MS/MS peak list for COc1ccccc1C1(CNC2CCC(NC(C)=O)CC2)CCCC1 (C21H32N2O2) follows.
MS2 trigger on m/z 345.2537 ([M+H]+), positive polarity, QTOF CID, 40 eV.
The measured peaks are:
>30% | 91.055 [C7H7+] 121.066 [C8H9O+]
5-30% | 81.070 [C6H9+] 93.070 [C7H9+] 98.097 [C6H12N+] 140.108 [C8H14NO+] 157.134 [C8H17N2O+]
